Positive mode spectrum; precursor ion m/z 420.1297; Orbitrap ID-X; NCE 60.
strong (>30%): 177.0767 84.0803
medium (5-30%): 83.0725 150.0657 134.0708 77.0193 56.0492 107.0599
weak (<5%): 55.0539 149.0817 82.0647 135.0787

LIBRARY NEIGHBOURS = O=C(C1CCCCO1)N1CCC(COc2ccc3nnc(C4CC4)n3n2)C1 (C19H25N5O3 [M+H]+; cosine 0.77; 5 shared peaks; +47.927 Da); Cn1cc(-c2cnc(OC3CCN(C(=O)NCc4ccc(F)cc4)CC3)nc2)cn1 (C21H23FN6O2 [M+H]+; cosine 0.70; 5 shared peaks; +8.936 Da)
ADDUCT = [M+H]+
CANDIDATE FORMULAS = C13H27ClFN5O3S2 (-0.9 ppm), C16H20F3N5O3S (-3.5 ppm), C15H23Cl2N7O3 (-3.6 ppm); 94 CHNOPSFCl formulas within 5 ppm
FORMULA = C16H20F3N5O3S
FRAGMENTS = 177.0767 C8H9N4O+; 149.0817 C7H9N4+; 107.0599 C6H7N2+; 84.0803 C5H10N+; 83.0725 C5H9N+; 77.0193 C3H3F2+; 56.0492 C3H6N+; 55.0539 C4H7+
DIAGNOSTIC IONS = 84.0803 = tetrahydropyridinium (piperidine type)
SMILES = S(=O)(=O)(CCC(F)(F)F)N1CCC(Oc2ncc(-c3cnn(C)c3)cn2)CC1
